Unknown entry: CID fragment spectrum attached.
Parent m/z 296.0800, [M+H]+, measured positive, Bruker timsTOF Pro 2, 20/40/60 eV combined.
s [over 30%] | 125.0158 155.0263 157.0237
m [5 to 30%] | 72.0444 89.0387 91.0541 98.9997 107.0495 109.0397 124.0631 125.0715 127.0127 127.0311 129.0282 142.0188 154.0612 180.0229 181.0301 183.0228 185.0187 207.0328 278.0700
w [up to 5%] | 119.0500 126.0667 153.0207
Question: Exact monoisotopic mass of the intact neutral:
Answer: 295.0724
Question: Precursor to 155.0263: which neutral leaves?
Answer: C5H7N3O2
Question: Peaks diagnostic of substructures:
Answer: 125.0158 = chlorobenzyl
Question: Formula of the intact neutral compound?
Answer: C13H14ClN3O3
Question: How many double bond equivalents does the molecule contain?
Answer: 8
Question: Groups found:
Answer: amide, benzene ring, aryl chloride
Question: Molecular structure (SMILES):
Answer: CCc1nonc1NC(=O)COc1ccc(Cl)c(C)c1
